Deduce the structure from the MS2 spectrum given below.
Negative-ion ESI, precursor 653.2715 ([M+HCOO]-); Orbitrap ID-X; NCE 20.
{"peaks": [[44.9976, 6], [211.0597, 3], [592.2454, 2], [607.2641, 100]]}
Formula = C33H40N2O9
Groups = ester; methoxy; tertiary amine; benzene ring; indole; piperidine
Name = reserpine
Smiles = COC(=O)C1C2CC3c4[nH]c5cc(OC)ccc5c4CCN3CC2CC(OC(=O)c2cc(OC)c(OC)c(OC)c2)C1OC
